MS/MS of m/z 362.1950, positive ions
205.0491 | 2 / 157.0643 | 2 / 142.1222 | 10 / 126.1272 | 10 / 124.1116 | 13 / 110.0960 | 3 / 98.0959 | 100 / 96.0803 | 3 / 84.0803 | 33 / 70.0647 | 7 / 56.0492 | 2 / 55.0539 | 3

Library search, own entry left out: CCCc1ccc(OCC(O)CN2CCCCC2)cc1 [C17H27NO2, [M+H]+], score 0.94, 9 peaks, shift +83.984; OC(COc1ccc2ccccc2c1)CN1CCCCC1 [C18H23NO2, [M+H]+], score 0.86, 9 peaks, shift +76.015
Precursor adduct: [M+H]+
Candidate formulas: C15H27F4NO4 (+0.3 ppm), C20H27NO5 (-3.3 ppm), C12H28FN3O8 (+4.7 ppm); 23 CHNOPSFCl formulas within 5 ppm
From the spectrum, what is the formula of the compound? C20H27NO5
Major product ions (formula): 124.1116 C8H14N+; 98.0959 C6H12N+; 84.0803 C5H10N+
Which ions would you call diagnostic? 84.0803 = tetrahydropyridinium (piperidine type)
Rings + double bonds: 8
Best-matching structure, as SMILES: CCOC(=O)c1oc2cccc(OCC(O)CN3CCCCC3)c2c1C
Instrument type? Orbitrap ID-X
Energy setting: NCE 60
